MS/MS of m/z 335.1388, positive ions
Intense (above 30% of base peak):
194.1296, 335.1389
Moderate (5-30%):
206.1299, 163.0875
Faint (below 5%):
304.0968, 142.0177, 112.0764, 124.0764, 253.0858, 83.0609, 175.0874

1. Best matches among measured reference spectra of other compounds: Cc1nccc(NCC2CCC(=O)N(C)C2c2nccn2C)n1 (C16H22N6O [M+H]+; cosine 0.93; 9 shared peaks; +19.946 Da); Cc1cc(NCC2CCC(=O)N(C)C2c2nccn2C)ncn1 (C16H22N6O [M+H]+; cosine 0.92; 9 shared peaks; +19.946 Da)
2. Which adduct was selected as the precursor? [M+H]+
3. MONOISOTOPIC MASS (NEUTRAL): 334.1309
4. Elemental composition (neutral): C15H19ClN6O
5. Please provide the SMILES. CN1C(=O)CCC(CNc2ncc(Cl)cn2)C1c1nccn1C
6. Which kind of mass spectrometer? Bruker timsTOF Pro 2
7. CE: 20 eV
8. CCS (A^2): 175.5
